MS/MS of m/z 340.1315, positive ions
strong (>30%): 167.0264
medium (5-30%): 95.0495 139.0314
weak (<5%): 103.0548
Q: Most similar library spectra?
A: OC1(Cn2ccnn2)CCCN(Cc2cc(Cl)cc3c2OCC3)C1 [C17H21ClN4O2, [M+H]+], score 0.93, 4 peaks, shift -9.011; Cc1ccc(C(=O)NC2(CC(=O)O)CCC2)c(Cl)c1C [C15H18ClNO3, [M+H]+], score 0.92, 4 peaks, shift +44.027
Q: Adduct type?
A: [M+H]+
Q: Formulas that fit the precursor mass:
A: C17H22ClNO4 (+1.4 ppm), C11H14F5N7 (+3.4 ppm), C15H18F5NO2 (-4.6 ppm); 59 CHNOPSFCl formulas within 10 ppm
Q: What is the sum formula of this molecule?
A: C17H22ClNO4
Q: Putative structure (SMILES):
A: C1COCCC1C(CNC(=O)c1cc(C)c(C)cc1Cl)C(=O)O
Q: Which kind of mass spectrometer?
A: Bruker timsTOF Pro 2
Q: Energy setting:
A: 40 eV
Q: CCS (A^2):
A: 180.3
